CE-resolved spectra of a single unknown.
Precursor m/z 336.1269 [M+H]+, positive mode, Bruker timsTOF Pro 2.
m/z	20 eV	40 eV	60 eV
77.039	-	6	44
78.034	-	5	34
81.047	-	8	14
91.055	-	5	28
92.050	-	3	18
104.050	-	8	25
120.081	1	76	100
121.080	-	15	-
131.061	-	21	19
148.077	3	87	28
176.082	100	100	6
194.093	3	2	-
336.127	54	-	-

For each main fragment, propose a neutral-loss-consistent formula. 176.082 C9H10N3O+; 131.061 C8H7N2+; 78.034 C5H4N+. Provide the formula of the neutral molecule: C15H15F2N5O2. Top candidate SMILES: O=C(Nc1ncccc1OC(F)F)c1ccc(N2CCCC2)nn1. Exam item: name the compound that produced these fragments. N-[3-(difluoromethoxy)pyridin-2-yl]-6-(pyrrolidin-1-yl)pyridazine-3-carboxamide.
